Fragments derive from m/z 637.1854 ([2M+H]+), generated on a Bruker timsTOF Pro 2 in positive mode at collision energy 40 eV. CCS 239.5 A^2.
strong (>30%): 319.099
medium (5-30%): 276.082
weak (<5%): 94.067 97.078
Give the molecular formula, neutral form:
C13H14N6O2S
RDBE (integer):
10
Structure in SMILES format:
N#Cc1ccc(S(=O)(=O)NC2CCc3nnnn3CC2)cc1
